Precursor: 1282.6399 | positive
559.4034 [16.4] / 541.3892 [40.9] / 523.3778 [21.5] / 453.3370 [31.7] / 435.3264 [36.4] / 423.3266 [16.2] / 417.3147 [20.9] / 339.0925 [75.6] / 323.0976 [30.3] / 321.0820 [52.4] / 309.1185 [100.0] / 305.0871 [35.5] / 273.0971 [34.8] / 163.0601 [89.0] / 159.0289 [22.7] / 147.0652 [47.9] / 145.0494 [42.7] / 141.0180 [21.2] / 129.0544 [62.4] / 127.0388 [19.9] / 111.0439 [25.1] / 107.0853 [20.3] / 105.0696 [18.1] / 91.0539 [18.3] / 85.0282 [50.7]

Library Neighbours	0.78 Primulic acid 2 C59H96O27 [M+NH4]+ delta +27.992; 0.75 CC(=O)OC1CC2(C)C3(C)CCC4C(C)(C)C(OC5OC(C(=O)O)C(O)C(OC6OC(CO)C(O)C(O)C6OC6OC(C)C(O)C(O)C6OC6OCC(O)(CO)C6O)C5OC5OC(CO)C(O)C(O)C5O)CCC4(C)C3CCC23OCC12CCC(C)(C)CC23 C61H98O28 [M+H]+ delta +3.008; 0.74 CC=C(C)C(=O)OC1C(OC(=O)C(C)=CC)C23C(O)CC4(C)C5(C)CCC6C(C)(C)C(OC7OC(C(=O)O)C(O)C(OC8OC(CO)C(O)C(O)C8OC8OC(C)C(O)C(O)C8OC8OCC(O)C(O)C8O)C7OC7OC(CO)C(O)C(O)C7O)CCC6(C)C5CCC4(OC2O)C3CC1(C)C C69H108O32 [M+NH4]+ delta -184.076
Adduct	[M+NH4]+
Formula	C60H96O28
Class	Terpene glycosides
Smiles	CC(=O)OC1C(OC(=O)C(C)C)C2(CO)C(CC1(C)C)C1=CCC3C4(C)CCC(OC5OC(C)C(OC6OC(C(=O)O)C(O)C(OC7OC(CO)C(O)C(O)C7OC7OC(CO)C(O)C(O)C7O)C6O)C(O)C5O)C(C)(C)C4CCC3(C)C1(C)C(O)C2O
Instrument	Orbitrap ID-X
Collision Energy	NCE 15/20/60 merged
